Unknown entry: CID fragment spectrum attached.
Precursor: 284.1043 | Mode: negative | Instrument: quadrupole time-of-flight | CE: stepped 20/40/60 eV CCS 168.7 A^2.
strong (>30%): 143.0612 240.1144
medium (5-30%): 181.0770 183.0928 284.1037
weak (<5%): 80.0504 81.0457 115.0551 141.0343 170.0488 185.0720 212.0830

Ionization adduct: [M-H]-. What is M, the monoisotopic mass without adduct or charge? 285.1113. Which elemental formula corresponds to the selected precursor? C15H14N3O3-. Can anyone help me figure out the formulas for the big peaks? 240.1144 C14H14N3O-, 143.0612 C9H7N2-, 80.0504 C5H6N-. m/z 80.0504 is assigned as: C5H6N-. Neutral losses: CO2 (carbon dioxide) to 240.1144. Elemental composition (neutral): C15H15N3O3. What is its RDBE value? 10. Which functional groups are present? carboxylic acid, amide, benzene ring, pyrazole. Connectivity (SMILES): O=C(O)CN(C(=O)c1cc(-c2ccccc2)[nH]n1)C1CC1.
